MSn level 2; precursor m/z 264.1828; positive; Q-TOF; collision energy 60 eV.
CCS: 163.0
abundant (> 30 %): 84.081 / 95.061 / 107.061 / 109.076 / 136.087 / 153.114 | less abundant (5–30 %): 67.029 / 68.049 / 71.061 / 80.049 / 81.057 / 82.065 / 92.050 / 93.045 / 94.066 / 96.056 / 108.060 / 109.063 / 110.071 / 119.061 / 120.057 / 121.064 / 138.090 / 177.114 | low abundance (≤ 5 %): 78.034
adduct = [M+H]+
formula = C13H21N5O
smiles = Cc1cc(N(C)C)nc(NC2CCCCNC2=O)n1
